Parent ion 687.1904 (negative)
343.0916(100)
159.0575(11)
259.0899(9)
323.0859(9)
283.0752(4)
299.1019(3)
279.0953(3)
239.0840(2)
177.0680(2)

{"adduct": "[2M-H]-", "formula": "C15H15F3N2O4", "fragments": "343.0916 C15H14F3N2O4-", "rdbe": "8", "smiles": "CNC(=O)c1cccc(C(=O)N2CC(C(=O)O)C(C(F)(F)F)C2)c1", "instrument": "Bruker timsTOF Pro 2", "collision_energy": "40 eV", "ccs": "235.5"}
